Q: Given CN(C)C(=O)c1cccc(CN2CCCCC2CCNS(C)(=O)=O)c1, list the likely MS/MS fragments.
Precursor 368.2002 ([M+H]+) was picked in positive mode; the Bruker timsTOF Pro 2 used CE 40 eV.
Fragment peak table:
over 30%: 119.0494 [C8H7O+]
5 to 30%: 91.0546 [C7H7+]; 162.0919 [C10H12NO+]; 205.1010
up to 5%: 110.0969 [C7H12N+]; 323.1428 [C16H23N2O3S+]; 368.2015 [C18H30N3O3S+]
CCS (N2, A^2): 180.3
